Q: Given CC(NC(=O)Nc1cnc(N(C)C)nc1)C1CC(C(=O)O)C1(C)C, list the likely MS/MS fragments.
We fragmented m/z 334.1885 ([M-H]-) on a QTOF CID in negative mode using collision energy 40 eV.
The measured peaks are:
strong (>30%): 170.1185
medium (5-30%): 122.0594 137.0825
weak (<5%): 71.0130
CCS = 200.3
